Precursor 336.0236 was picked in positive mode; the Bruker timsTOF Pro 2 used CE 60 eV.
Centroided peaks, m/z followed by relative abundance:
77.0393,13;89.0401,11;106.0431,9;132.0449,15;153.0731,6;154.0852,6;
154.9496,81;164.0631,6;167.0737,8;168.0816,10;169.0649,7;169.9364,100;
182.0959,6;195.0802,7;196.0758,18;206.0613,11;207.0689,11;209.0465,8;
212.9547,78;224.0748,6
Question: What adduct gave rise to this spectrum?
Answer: [M+H]+
Question: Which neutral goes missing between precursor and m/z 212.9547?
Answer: C7H9NO
Question: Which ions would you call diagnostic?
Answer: 77.0393 = phenyl
Question: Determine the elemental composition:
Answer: C15H14BrNO3
Question: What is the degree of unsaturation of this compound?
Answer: 9
Question: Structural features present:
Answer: amide; alcohol; methoxy; benzene ring; aryl bromide
Question: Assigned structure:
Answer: COc1cc(Br)ccc1C(=O)Nc1cccc(CO)c1
